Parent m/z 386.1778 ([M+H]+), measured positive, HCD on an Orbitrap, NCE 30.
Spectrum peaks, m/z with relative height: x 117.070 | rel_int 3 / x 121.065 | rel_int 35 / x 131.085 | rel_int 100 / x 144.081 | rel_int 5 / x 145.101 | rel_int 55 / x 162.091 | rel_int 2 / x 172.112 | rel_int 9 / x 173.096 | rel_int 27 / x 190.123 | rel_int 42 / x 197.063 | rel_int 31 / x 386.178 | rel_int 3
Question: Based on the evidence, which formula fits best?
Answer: C22H27NO3S
Question: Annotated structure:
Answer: CCS(=O)(=O)c1ccc(C(C)NC(=O)C2(c3cccc(C)c3)CCC2)cc1
